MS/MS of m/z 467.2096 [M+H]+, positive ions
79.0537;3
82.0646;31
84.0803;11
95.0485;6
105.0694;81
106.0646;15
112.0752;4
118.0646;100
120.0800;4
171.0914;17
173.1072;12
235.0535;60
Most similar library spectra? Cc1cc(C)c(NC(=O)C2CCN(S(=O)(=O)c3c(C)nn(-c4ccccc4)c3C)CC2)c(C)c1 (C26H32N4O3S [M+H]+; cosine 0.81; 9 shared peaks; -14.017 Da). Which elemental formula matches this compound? C25H30N4O3S. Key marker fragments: 84.0803 = tetrahydropyridinium (piperidine type). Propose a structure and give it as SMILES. Cc1nn(-c2ccccc2)c(C)c1S(=O)(=O)N1CCC(C(=O)NCCc2ccccc2)CC1. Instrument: Orbitrap ID-X. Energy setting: NCE 60%.
